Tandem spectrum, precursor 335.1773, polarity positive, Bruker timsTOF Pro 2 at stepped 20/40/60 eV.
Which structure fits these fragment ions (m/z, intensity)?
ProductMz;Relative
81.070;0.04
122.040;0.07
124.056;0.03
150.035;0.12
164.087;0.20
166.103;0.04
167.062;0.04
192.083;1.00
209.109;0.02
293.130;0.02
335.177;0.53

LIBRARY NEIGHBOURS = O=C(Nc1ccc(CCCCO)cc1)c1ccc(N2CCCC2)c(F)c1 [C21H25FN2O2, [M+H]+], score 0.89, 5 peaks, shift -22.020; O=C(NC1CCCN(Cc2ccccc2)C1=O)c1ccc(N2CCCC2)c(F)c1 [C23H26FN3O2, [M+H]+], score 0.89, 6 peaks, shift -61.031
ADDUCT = [M+H]+
FORMULA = C18H23FN2O3
SMILES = C1CC(C(=O)O)CCC1NC(=O)c1ccc(N2CCCC2)c(F)c1
